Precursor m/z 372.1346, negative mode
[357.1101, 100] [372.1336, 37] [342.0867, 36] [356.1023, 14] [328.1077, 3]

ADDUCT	[M-H]-
FORMULA	C22H19N3O3
CLASS	Diphenylethers
SMILES	COc1cc2ncnc(Nc3ccc(Oc4ccccc4)cc3)c2cc1OC
INSTRUMENT	Orbitrap ID-X
COLLISION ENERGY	NCE 30
